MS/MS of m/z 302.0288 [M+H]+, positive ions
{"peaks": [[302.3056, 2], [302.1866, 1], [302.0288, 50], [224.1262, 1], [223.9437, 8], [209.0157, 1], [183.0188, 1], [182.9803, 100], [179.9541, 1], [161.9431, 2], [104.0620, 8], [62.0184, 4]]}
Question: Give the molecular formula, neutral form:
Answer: C14H12BrN3
Question: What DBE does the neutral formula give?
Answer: 10
Question: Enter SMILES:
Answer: N#Cc1cccnc1NCCc1ccc(Br)cc1
Question: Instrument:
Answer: Orbitrap ID-X
Question: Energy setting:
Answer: 20% (normalized)
